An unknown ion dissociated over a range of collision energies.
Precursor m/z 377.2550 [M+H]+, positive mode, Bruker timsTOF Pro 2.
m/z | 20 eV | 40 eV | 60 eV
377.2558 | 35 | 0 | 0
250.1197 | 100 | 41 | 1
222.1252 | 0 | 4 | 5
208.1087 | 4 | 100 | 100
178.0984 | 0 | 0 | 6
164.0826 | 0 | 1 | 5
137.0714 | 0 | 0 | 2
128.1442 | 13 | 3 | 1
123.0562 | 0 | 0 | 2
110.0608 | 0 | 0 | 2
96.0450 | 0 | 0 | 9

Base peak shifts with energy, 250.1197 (C12H16N3O3+) first, then 208.1087 (C10H14N3O2+) at the top of the ramp.
Q: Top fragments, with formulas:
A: 250.1197 C12H16N3O3+; 208.1087 C10H14N3O2+; 128.1442 C8H18N+
Q: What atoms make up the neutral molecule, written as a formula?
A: C20H32N4O3
Q: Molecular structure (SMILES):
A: CCC1CCCN(C(=O)CCc2c(C)nc(N3CCOCC3)[nH]c2=O)CC1
Q: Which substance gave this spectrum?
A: 5-[3-(4-ethylazepan-1-yl)-3-oxopropyl]-6-methyl-2-(morpholin-4-yl)-3,4-dihydropyrimidin-4-one
